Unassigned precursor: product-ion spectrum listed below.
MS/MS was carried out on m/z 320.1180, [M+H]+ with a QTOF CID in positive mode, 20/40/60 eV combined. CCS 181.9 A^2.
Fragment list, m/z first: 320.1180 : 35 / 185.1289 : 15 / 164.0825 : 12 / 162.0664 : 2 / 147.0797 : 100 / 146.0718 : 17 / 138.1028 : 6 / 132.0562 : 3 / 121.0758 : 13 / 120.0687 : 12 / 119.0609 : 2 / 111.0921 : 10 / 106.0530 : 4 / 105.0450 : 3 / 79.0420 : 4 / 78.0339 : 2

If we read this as [M+H]+, the neutral should be 320.1180 - 1.0073 = 319.1107 Da.
Formula: C14H17N5O2S, +1.3 ppm, RDBE 9 (one of 52 candidates at 10 ppm).
Identify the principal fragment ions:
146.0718 C8H8N3+, loss of C6H10N2O2S
132.0562 C7H6N3+, loss of C7H12N2O2S
111.0921 C6H11N2+, loss of C8H7N3O2S
79.0420 C5H5N+, loss of C9H13N4O2S
Likely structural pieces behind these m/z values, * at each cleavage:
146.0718 *Nc1ccc2[nH]c(C)nc2c1
132.0562 *Nc1ccc2[nH]c(*)nc2c1
111.0921 *c1cn(CC)c(C)n1
The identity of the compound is CCn1cc(S(=O)(=O)Nc2ccc3[nH]c(C)nc3c2)nc1C, formula C14H17N5O2S.
